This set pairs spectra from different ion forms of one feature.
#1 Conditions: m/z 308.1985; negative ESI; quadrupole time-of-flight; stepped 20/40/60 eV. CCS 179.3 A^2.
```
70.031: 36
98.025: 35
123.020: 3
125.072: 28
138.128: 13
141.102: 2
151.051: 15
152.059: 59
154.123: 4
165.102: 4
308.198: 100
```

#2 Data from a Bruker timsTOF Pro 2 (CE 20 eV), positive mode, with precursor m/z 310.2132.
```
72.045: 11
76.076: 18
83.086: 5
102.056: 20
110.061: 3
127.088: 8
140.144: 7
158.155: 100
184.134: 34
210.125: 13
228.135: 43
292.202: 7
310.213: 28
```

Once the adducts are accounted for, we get 309.2058 from 308.1985 as [M-H]-, 309.2059 from 310.2132 as [M+H]+.
Formula	C16H27N3O3
Fragments	from the [M-H]- precursor, 152.059 C7H8N2O2-, 151.051 C7H7N2O2-, 125.072 C6H9N2O-, 98.025 C4H4NO2-, 70.031 C3H4NO-
Smiles	CCc1noc(C)c1NC(=O)N(CC(C)O)C1CCCCC1
